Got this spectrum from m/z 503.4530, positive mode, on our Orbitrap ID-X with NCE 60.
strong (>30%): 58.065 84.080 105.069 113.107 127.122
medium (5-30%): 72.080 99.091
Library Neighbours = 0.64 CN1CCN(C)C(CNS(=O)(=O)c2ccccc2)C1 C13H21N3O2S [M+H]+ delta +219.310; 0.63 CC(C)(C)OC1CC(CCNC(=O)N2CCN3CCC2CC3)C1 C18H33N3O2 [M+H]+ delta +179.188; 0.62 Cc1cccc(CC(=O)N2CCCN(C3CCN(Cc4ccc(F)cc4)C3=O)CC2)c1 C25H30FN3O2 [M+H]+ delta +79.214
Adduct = [M+H]+
Formula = C28H54N8
Class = Phenylmethylamines
Smiles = C1CNCCNCCCN(Cc2ccc(CN3CCCNCCNCCCNCC3)cc2)CCNC1
Name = Plerixafor
